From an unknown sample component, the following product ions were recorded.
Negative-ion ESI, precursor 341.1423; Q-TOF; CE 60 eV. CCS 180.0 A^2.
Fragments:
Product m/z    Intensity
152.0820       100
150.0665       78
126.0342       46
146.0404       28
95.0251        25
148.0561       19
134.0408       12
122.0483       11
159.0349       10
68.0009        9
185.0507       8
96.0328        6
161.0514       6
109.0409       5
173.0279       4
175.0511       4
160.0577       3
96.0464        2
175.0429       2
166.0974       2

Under [M-H]-, neutral M equals 341.1423 + 1.0073 = 342.1496 Da.
Mass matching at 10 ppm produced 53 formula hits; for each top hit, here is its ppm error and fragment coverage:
C18H19FN4O2 +1.1 ppm, 100%
C15H20F2N4O3 -2.3 ppm, 98%
C13H20ClFN8 +3.6 ppm, 95%
C11H16F2N10O +5.6 ppm, 100%
C13H22N6O3S +6.3 ppm, 99%
Candidates C18H19FN4O2 and C11H16F2N10O explain the spectrum equally; C18H19FN4O2 is correct (+1.1 ppm, RDBE 11).
Assigned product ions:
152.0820 C7H10N3O-, loss of C11H8FNO
150.0665 C7H8N3O-, loss of C11H10FNO
146.0404 C9H5FN-, loss of C9H13N3O2
126.0342 C9H4N-, loss of C9H14FN3O2
95.0251 C4H3N2O-, loss of C14H15FN2O
The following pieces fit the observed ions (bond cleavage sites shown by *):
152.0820 *c1noc(C2CCN(*)CC2)n1
150.0665 *c1noc(C2CCN(*)CC2)n1
146.0404 *Cc1c[nH]c2cc(F)ccc12
126.0342 *Cc1c[nH]c2cc(*)ccc12
The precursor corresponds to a C18H19FN4O2 species with structure C1(c2nc(C)no2)CCN(C(=O)Cc2c[nH]c3cc(F)ccc23)CC1.
